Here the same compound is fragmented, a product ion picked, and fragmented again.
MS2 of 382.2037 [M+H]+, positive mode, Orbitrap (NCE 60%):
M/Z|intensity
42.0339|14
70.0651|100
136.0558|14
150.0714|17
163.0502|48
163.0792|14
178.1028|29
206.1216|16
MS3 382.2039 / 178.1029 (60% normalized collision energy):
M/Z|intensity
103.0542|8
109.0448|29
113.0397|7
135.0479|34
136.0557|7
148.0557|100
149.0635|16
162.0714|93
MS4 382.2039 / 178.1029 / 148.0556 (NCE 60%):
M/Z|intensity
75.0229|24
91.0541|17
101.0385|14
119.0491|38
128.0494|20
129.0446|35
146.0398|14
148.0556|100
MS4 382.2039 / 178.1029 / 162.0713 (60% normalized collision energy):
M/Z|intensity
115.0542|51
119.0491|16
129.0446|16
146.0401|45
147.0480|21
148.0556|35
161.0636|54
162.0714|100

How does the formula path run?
C21H25FN5O+, minus C10H12N4O gives C11H13FN+, minus C2H6 gives C9H7FN+
C21H25FN5O+, minus C10H12N4O gives C11H13FN+, minus CH4 gives C10H9FN+
State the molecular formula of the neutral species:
C21H24FN5O
Structure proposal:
CC(NC(=O)c1cn2ccccc2n1)c1cc(F)ccc1N1CCN(C)CC1
